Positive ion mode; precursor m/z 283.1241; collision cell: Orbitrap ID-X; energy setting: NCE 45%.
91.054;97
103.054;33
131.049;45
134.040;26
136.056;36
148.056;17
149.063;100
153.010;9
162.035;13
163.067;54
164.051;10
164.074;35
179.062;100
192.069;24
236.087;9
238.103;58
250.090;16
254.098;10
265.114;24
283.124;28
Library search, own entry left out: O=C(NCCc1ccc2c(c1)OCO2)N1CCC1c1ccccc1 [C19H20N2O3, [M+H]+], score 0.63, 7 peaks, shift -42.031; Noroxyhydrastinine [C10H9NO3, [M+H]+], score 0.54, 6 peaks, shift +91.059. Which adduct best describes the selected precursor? [M+H]+. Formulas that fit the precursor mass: C17H15FN2O (-0.1 ppm), C10H23N2O3PS (+0.4 ppm), C9H16F6N2O (+0.5 ppm), C9H19FN4O3S (+2.2 ppm); 12 CHNOPSFCl formulas within 5 ppm. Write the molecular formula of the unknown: C17H15FN2O. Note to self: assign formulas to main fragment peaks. 179.062 C9H8FN2O+; 149.063 C9H8FN+; 91.054 C7H7+. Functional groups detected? lactam, benzene ring, aryl fluoride. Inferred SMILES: CC1=NC(Cc2ccccc2)C(=O)Nc2ccc(F)cc21.
